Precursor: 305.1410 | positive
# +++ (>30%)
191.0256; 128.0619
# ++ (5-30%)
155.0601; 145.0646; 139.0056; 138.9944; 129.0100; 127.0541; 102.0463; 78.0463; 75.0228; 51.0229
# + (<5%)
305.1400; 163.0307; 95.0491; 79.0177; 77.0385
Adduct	[M+H]+
Formula	C17H21ClN2O
Fragments	191.0256 C11H8ClO+, 145.0646 C10H9O+, 128.0619 C10H8+
Diagnostic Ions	77.0385 = phenyl
Groups	secondary amine, benzene ring, piperidine, furan, aryl chloride
Smiles	c1cc(Cl)cc(-c2ccc(CNCC3CCNCC3)o2)c1
Instrument	Orbitrap ID-X, MSn scans merged into one pseudo-MS2
Collision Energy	stepped or merged NCE 15/20/40/60
